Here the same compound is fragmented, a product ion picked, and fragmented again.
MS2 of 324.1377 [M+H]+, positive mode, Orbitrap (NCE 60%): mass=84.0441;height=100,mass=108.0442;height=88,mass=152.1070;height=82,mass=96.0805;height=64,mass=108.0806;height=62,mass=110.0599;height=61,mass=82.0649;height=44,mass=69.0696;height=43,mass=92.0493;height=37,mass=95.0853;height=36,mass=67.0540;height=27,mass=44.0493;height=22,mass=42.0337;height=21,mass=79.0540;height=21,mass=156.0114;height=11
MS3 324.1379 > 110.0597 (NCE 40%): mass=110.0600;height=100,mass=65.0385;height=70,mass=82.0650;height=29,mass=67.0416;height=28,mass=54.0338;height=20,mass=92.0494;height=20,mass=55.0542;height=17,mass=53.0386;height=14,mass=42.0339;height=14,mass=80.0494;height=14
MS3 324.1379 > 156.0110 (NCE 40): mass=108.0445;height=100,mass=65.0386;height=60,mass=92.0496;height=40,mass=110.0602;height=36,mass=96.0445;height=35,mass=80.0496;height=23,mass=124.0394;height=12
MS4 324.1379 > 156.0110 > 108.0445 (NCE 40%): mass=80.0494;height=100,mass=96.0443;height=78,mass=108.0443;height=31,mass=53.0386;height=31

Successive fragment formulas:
C15H22N3O3S+ -(C9H14N2O2S)-> C6H8NO+
C15H22N3O3S+ -(C9H16N2O)-> C6H6NO2S+ -(OS)-> C6H6NO+
FORMULA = C15H21N3O3S
SMILES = O=C(NS(=O)(=O)Cc1ccccn1)C1CC1C1CCNCC1
